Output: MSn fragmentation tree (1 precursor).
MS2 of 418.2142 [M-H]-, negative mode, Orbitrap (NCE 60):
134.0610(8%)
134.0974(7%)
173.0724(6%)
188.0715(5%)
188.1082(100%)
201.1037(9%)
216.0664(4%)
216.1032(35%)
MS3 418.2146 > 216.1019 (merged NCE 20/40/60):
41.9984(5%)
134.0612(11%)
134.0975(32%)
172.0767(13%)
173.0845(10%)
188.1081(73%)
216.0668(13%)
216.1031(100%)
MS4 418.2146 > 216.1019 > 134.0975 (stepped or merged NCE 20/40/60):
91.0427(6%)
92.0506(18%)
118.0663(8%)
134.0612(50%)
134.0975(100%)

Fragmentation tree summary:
C25H28N3O3- -(C12H14N2O)-> C13H14NO2- -(C4H2O2)-> C9H12N-
Formula	C25H29N3O3
Smiles	CC(C)c1ccc(NC(=O)C2CC(=O)N(c3cccc(NC(=O)C4CCC4)c3)C2)cc1
Name	1-(3-CYCLOBUTANEAMIDOPHENYL)-5-OXO-N-[4-(PROPAN-2-YL)PHENYL]PYRROLIDINE-3-CARBOXAMIDE
